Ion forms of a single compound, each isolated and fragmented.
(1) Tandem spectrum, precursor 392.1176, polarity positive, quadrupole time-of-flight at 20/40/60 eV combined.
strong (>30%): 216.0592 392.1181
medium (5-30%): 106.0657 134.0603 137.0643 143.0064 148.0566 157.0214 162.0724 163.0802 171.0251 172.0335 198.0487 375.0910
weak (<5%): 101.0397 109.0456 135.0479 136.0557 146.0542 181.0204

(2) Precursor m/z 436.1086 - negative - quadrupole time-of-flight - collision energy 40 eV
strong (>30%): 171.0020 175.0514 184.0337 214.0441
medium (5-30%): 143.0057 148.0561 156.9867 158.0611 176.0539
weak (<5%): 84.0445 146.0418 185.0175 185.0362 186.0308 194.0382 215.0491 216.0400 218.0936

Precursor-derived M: 391.1103 from 392.1176 as [M+H]+; 391.1104 from 436.1086 as [M+HCOO]-.
Best-fit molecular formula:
C19H19ClFN3O3
Peak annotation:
from the [M+HCOO]- precursor, 214.0441 C10H10ClFNO-; 184.0337 C9H8ClFN-; 175.0514 C9H7N2O2-; 171.0020 C8H5ClFO-; 156.9867 C7H3ClFO-
Structure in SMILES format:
C1(c2ccc(F)c(Cl)c2)CN(C(=O)NCc2ccc(C(N)=O)cc2)CCO1
